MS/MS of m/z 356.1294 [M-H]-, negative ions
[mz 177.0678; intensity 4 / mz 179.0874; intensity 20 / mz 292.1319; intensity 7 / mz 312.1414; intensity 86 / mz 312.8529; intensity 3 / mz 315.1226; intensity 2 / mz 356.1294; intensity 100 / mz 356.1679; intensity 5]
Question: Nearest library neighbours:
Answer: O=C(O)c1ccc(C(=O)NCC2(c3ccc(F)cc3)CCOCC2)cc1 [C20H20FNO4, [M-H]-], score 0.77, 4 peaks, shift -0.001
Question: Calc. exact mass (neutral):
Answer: 357.1376
Question: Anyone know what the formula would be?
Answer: C20H20FNO4
Question: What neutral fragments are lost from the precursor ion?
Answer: CO2 (carbon dioxide) to 312.1414
Question: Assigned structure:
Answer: O=C(O)c1ccc(C(=O)NCC2(c3cccc(F)c3)CCOCC2)cc1
Question: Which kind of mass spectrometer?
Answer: Bruker timsTOF Pro 2
Question: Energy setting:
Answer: stepped 20/40/60 eV
Question: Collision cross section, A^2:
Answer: 216.1
